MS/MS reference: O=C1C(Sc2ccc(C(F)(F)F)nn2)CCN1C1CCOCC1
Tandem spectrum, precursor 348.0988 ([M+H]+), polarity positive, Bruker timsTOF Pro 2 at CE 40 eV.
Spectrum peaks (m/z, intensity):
**Intense** 200.0742 [C9H14NO2S+]	219.0205 [C8H6F3N2S+]	231.0622	235.0157 [C8H6F3N2OS+]	247.0153 [C9H6F3N2OS+]	264.0420 [C9H9F3N3OS+]
**Moderate** 70.0660 [C4H8N+]	84.0452 [C4H6NO+]	96.0452	114.0922 [C6H12NO+]	116.0170 [C4H6NOS+]	128.0169 [C5H6NOS+]	181.0048 [C5H4F3N2S+]	186.0401	187.0480	202.0591	207.0205 [C7H6F3N2S+]	230.0549 [C9H10F2N3S+]	276.0421 [C10H9F3N3OS+]	348.0999 [C14H17F3N3O2S+]
Collision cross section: 176.8
